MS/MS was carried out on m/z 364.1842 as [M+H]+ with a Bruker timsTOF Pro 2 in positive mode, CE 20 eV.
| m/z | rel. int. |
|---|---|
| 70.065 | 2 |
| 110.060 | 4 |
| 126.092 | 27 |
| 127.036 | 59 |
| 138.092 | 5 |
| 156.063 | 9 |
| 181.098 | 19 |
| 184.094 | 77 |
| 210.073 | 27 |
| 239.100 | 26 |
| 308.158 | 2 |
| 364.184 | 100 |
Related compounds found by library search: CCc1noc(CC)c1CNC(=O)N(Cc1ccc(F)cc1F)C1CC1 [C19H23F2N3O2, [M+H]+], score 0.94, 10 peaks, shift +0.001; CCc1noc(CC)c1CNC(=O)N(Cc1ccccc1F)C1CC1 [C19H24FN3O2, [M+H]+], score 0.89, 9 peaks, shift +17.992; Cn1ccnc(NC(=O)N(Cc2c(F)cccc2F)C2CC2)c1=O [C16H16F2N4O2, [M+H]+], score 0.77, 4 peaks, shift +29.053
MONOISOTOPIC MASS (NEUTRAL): 363.1758
Formula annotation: C19H23F2N3O2
Formula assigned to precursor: C19H24F2N3O2+
Output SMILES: CCc1noc(CC)c1CNC(=O)N(Cc1c(F)cccc1F)C1CC1
